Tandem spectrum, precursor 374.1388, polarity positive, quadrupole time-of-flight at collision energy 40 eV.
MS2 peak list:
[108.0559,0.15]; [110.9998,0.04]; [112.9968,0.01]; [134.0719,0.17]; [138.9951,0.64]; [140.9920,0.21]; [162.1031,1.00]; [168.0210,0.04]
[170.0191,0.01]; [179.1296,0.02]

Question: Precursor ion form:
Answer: [M+H]+
Question: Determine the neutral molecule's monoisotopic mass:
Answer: 373.1306
Question: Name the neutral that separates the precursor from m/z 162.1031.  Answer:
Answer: C9H9ClN2O2
Question: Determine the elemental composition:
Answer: C18H20ClN5O2
Question: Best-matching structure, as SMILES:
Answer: O=C(CNC(=O)c1ccccc1Cl)NC1CCCN(c2ncccn2)C1
